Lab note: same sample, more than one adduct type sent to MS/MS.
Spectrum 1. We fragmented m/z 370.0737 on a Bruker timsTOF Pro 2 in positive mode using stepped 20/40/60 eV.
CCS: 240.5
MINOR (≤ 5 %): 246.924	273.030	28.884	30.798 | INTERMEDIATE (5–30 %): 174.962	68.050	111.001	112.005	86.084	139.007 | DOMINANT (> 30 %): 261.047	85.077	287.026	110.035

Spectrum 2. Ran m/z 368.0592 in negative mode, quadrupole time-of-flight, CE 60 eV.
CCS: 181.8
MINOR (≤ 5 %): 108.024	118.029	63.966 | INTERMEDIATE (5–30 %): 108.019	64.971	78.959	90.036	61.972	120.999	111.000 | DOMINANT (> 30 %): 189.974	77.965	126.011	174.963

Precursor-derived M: 369.0664 from 370.0737 as [M+H]+; 369.0665 from 368.0592 as [M-H]-.
formula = C14H16ClN5O3S
fragments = from the [M+H]+ precursor, 287.026 C11H12ClN2O3S+, 261.047 C10H14ClN2O2S+, 174.962 C6H4ClO2S+, 110.035 C4H4N3O+, 85.077 C4H9N2+
smiles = O=C(Nc1cn[nH]c1)N1CCN(S(=O)(=O)c2ccccc2Cl)CC1
